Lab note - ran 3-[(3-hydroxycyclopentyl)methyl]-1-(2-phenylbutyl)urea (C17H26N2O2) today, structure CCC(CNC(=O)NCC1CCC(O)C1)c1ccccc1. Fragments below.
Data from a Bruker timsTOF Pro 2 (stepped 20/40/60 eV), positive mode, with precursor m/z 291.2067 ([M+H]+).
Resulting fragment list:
291.2076 19
273.1968 84
150.1285 40
133.1016 19
116.1076 59
98.0972 40
91.0550 100
81.0707 83
79.0552 20
77.0393 4
Ion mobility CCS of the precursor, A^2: 169.4
